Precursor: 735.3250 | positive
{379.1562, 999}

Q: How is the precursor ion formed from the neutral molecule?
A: [2M+Na]+
Q: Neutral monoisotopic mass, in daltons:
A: 356.1671
Q: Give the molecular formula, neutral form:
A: C19H24N4OS
Q: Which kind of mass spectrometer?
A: Bruker timsTOF Pro 2
Q: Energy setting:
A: 20 eV
Q: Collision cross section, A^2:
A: 281.9
